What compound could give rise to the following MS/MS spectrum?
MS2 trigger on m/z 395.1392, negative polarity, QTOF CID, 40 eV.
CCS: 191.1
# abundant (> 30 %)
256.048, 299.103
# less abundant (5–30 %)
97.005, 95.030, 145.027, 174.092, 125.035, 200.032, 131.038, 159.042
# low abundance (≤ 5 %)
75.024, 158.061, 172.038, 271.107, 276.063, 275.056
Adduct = [M-H]-
Formula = C20H20F4N2O2
Groups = amide; benzene ring; trifluoromethyl; aryl fluoride
Smiles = N(C(=O)c1ccccc1F)C(C(=O)NCc1cccc(C(F)(F)F)c1)C(C)C
Name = 2-[(2-fluorophenyl)formamido]-3-methyl-N-{[3-(trifluoromethyl)phenyl]methyl}butanamide
